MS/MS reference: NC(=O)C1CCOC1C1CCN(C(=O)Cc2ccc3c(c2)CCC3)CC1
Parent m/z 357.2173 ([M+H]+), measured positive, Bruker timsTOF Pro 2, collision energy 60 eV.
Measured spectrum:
Intense at m/z 91.0546 [C7H7+], 131.0861 [C10H11+].
Moderate at m/z 79.0543 [C6H7+], 96.0812 [C6H10N+], 107.0860 [C8H11+], 110.0967 [C7H12N+], 115.0546 [C9H7+], 116.0623 [C9H8+], 129.0701 [C10H9+], 152.1068 [C9H14NO+], 182.1183 [C10H16NO2+].
Faint at m/z 164.1079 [C10H14NO+].
